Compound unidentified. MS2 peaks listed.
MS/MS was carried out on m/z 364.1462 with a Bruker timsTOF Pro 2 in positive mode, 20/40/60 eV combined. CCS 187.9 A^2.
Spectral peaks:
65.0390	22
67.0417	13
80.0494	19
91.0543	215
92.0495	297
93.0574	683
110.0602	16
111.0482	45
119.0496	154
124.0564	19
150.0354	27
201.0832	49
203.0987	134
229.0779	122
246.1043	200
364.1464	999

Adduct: [M+H]+
Formula: C21H18FN3O2
Groups: urea, benzene ring, pyridine, aryl fluoride
Smiles: O=C(NC1COc2ccccc21)N(Cc1cccnc1)c1ccc(F)cc1
Name: 3-(2,3-dihydro-1-benzofuran-3-yl)-1-(4-fluorophenyl)-1-[(pyridin-3-yl)methyl]urea
